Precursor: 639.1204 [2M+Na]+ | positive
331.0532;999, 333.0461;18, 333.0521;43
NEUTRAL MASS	308.0653
FORMULA	C14H16N2O2S2
RDBE	8
INSTRUMENT	Bruker timsTOF Pro 2
COLLISION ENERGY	60 eV
CCS	243.4
